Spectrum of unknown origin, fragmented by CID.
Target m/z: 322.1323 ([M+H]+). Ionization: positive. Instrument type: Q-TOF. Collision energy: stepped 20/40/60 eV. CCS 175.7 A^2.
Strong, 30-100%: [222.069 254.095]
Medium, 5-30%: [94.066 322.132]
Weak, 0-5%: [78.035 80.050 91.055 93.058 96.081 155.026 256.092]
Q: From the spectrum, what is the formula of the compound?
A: C16H20ClN3O2
Q: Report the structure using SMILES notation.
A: COC1CC(c2ncc[nH]2)N(CCOc2cccc(Cl)c2)C1
Q: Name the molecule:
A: 2-[(4R)-1-[2-(3-chlorophenoxy)ethyl]-4-methoxypyrrolidin-2-yl]-1H-imidazole
